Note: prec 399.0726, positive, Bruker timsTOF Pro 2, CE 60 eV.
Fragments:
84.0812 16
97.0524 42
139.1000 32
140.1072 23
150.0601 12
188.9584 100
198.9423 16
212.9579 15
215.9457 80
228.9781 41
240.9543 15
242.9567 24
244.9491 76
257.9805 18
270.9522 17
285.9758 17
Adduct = [M+H]+
Formula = C17H20BrFN2O3
Smiles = CCOc1cc(Br)c(F)cc1NC(=O)c1oc(CC(C)C)nc1C
Name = N-(4-bromo-2-ethoxy-5-fluorophenyl)-4-methyl-2-(2-methylpropyl)-1,3-oxazole-5-carboxamide
